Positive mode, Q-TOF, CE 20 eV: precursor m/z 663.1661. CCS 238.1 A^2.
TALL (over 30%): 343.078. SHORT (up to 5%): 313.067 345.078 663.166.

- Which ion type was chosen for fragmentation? [2M+Na]+
- Which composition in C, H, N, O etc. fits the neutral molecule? C17H17FO3S
- Top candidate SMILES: Cc1ccc(CS(=O)Cc2cc(F)cc3c2OCOC3)cc1
